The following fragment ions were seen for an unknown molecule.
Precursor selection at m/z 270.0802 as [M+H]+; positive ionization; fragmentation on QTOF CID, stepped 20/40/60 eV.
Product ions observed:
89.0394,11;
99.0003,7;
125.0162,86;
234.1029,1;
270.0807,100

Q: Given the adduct [M+H]+, what is the neutral mass? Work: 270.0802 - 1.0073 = 269.0729 Da.
Elemental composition C15H12ClN3 (+3.5 ppm, RDBE 11), picked from 22 formulas within 10 ppm.
Annotated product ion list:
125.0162 C7H6Cl+, loss of C8H7N3; chlorobenzyl
89.0394 C7H5+, loss of C8H8ClN3
Compound: Clc1ccccc1CNc1ncnc2ccccc12; Formula: C15H12ClN3
